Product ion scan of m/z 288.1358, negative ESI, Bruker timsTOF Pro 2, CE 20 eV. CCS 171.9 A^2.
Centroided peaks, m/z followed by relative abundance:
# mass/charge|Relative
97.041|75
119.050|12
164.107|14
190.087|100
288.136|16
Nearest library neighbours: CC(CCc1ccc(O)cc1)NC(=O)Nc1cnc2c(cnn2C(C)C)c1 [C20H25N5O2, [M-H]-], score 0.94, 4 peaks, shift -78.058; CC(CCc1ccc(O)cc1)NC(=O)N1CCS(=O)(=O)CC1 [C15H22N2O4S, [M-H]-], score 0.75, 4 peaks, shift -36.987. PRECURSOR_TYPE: [M-H]-. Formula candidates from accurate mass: C7H21ClFN7O2 (+0.5 ppm), C15H19N3O3 (+1.5 ppm), C13H21F2N3S (+2.3 ppm), C10H20ClN7O (+4.5 ppm), C9H21F2N3O5 (-6.4 ppm); 19 CHNOPSFCl formulas within 10 ppm. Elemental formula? C15H19N3O3. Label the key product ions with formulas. 190.087 C11H12NO2-, 164.107 C10H14NO-, 97.041 C4H5N2O-. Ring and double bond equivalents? 8. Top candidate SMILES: Cc1cc(NC(=O)NC(C)CCc2ccc(O)cc2)on1.
